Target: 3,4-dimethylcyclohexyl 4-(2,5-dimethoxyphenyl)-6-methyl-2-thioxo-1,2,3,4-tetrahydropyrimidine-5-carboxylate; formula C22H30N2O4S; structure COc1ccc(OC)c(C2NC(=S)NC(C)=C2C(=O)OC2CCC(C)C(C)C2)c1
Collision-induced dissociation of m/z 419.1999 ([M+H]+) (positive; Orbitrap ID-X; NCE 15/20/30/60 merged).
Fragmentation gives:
tall (> 30 %): 233.0806 419.1987. medium (5–30 %): 69.0698 171.0221 173.0837 176.0470 191.0703 204.1022 215.0706 232.0971 250.1071 309.0901.
